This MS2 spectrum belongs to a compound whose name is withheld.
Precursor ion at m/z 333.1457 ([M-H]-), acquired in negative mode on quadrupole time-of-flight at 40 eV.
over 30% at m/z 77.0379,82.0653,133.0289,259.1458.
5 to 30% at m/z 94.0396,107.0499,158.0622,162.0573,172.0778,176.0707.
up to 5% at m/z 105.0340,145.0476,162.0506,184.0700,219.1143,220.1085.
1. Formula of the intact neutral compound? C17H22N2O5
2. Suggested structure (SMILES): COc1ccccc1C(=O)N1CCN(C2(C(=O)O)CCOC2)CC1
3. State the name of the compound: 3-[4-(2-methoxybenzoyl)piperazin-1-yl]oxolane-3-carboxylic acid
